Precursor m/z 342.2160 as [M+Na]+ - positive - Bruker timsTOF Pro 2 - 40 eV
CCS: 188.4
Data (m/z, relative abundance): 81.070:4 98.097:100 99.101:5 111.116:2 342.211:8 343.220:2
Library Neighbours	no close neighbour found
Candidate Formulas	C11H29N9S (+0.4 ppm), C15H30FN3O3 (-1.1 ppm), C18H29N3O2 (+2.5 ppm), C15H33N3O2S (-8.0 ppm), C13H27F2N7 (-8.8 ppm); 9 CHNOPSFCl formulas within 10 ppm
Formula	C18H29N3O2
Fragments	98.097 C6H12N+; 81.070 C6H9+
Smiles	Cc1nc(C2(NC(=O)C(C)CC3CCCC3)CCCCC2)no1
